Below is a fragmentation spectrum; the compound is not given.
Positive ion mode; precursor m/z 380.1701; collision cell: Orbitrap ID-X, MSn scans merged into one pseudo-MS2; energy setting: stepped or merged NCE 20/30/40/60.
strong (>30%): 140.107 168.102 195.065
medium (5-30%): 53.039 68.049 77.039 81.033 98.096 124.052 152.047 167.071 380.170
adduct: [M+H]+
formula: C19H25NO7
smiles: c1(OC)cc(C(=O)OC2(C(=O)O)CC3CCC(C2)N3C)cc(OC)c1OC
